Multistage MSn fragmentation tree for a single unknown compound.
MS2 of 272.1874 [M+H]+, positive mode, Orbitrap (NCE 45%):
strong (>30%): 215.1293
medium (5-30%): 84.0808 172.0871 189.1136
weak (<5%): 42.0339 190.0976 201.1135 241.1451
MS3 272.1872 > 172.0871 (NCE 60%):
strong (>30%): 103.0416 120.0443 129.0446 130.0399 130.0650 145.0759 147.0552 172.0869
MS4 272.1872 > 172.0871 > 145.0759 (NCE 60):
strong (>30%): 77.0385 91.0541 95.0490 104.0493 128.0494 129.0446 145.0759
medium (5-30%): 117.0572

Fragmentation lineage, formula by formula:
C15H22N5+ -(C5H12N2)-> C10H10N3+ -(CHN)-> C9H9N2+
Proposed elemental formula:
C15H21N5
Assigned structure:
CN1CCN(c2nc(N(C)C)c3ccccc3n2)CC1
